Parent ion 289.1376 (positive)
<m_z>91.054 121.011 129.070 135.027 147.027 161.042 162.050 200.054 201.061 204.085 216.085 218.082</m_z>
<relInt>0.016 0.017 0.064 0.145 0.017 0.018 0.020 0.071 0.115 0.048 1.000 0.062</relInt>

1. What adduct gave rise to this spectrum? [M+H]+
2. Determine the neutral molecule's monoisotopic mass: 288.1296
3. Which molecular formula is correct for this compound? C16H20N2OS
4. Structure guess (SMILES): N(C)(CCc1nc(-c2ccccc2)c(CC)s1)C(C)=O
5. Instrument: Bruker timsTOF Pro 2
6. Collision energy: 40 eV
7. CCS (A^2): 166.8
